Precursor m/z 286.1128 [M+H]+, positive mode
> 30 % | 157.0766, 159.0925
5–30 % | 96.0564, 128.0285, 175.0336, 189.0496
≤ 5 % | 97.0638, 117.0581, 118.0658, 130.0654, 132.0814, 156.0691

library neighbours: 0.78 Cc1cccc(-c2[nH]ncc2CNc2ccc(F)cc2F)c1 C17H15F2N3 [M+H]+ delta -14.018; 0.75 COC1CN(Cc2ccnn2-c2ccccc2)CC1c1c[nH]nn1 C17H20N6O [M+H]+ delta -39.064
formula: C14H15N5S
fragments: 189.0496 C10H9N2S+; 175.0336 C9H7N2S+; 159.0925 C10H11N2+; 157.0766 C10H9N2+; 128.0285 C4H6N3S+; 97.0638 C4H7N3+; 96.0564 C4H6N3+
smiles: Cc1ccccc1-n1ccnc1SCc1ncnn1C
instrument: Bruker timsTOF Pro 2
collision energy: 40 eV
ccs: 163.5
